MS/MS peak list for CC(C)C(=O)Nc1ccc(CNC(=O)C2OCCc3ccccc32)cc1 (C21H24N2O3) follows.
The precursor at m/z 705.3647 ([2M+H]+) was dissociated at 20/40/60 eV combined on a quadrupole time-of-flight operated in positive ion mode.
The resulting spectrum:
mz,intensity
353.1869,100
176.1075,96
106.0653,60
164.1079,25
133.0647,11
177.1035,2
